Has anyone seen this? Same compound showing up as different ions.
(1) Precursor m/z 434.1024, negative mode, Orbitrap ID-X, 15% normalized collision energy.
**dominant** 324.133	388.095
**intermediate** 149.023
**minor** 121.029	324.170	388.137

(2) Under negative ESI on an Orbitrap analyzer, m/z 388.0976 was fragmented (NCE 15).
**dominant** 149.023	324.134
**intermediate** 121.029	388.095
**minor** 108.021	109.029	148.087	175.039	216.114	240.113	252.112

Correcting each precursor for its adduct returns 389.1042 from 434.1024 as [M+HCOO]-, 389.1049 from 388.0976 as [M-H]-.
- Which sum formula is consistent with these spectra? C18H19N3O5S
- Candidate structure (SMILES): CC1Oc2ccccc2OC1C(=O)Nc1ccc2c(c1)N(C)S(=O)(=O)N2C
